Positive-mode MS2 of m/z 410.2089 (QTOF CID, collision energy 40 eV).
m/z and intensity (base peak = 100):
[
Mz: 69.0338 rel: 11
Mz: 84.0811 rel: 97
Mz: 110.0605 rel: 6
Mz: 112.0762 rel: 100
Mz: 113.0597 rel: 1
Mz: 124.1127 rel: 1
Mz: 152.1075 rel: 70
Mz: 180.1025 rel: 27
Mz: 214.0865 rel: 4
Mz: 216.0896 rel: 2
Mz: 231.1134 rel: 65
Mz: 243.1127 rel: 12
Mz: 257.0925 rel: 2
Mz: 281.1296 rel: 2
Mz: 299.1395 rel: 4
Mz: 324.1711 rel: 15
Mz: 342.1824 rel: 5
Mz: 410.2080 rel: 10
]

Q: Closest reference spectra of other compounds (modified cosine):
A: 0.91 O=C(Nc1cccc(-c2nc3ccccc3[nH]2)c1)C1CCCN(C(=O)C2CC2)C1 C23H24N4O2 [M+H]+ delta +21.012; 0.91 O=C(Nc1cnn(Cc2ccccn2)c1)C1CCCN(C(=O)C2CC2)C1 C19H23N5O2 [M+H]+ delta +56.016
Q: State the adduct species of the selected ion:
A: [M+H]+
Q: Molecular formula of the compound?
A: C23H27N3O4
Q: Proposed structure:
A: COc1cc(OC)cc(-c2cccc(NC(=O)C3CCCN(C(=O)C4CC4)C3)n2)c1
